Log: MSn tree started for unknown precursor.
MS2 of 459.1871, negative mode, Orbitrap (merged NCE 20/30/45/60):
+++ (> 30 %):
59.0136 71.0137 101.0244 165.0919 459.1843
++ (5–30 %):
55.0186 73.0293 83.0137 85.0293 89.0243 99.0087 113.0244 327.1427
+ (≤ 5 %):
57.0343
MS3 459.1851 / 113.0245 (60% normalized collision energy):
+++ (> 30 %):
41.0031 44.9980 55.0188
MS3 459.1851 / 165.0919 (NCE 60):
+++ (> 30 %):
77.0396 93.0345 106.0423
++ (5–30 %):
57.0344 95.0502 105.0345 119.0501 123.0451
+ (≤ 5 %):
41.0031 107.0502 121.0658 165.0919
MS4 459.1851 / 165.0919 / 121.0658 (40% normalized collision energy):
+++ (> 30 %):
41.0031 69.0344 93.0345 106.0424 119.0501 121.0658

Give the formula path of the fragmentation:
C21H31O11-, minus C16H26O8 gives C5H5O3-
C21H31O11-, minus C11H18O9 gives C10H13O2-, minus C2H4O gives C8H9O-
What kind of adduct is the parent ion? [M-H]-. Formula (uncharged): C21H32O11. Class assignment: Lipids and lipid-like molecules > Fatty Acyls > Fatty acyl glycosides. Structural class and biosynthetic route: Shikimates and Phenylpropanoids / Phenylethanoids (C6-C2). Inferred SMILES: C(C)(CCc1ccc(O)cc1)OC1OC(COC2OCC(O)(CO)C2O)C(O)C(O)C1O. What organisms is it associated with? Parthenocissus tricuspidata, Betula pubescens, Betula platyphylla and others.
